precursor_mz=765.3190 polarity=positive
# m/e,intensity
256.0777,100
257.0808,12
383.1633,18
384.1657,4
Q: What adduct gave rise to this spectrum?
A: [2M+H]+
Q: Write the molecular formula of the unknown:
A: C19H19FN6O2
Q: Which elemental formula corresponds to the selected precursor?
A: C38H39F2N12O4+
Q: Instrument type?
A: Bruker timsTOF Pro 2
Q: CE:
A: 40 eV
Q: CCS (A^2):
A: 260.6
